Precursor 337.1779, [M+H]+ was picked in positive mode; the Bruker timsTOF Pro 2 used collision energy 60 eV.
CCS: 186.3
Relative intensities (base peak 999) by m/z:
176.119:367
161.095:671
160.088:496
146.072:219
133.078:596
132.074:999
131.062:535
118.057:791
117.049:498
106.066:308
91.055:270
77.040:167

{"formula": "C18H20N6O", "smiles": "Cc1cc(C(=O)N2CCCC2c2ccc(N(C)C)nn2)ncc1C#N"}
